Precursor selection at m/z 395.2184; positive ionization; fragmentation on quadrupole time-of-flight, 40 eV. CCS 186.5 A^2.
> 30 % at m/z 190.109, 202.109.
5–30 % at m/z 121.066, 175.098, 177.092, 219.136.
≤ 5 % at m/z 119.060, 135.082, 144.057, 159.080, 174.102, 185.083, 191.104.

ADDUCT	[M+H]+
NEUTRAL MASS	394.2117
PRECURSOR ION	C21H27N6O2+
FRAGMENTS	219.136 C10H15N6+; 202.109 C10H12N5+; 190.109 C9H12N5+
DIAGNOSTIC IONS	121.066 = methoxybenzyl
FORMULA	C21H26N6O2
RDBE	12
SMILES	c1cc(CCCC(=O)N2Cc3c[nH]nc3C(c3nnc(CC)[nH]3)C2)ccc1OC
